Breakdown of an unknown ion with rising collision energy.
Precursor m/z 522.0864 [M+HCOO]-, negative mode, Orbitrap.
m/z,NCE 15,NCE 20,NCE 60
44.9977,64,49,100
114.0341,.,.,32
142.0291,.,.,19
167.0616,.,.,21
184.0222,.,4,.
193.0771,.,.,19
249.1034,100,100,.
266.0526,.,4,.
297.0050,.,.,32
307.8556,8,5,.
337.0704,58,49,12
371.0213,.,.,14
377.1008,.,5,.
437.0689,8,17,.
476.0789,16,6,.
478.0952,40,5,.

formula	C21H15F4N5O2S
class	Azolidines / Imidazolidines
smiles	CNC(=O)c1ccc(N2C(=S)N(c3cnc(C#N)c(C(F)(F)F)c3)C(=O)C23CCC3)cc1F
name	apalutamide
